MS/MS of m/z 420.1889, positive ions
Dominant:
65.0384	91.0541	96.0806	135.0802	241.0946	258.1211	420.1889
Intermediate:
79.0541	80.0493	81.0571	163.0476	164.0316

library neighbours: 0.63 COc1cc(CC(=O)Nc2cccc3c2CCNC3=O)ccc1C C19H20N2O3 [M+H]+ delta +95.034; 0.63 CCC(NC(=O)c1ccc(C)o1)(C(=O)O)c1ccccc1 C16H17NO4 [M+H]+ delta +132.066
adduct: [M+H]+
neutral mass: 419.1821
formula: C22H24F3N3O2
precursor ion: C22H25F3N3O2+
fragments: 258.1211 C12H15F3N3+; 241.0946 C12H12F3N2+; 135.0802 C9H11O+; 96.0806 C6H10N+; 91.0541 C7H7+
smiles: COc1ccc(CC(=O)N2CCC3CN(c4ccc(C(F)(F)F)cn4)CC32)cc1C
instrument: Orbitrap ID-X, MSn scans merged into one pseudo-MS2
collision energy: NCE 20/40/45/60 merged
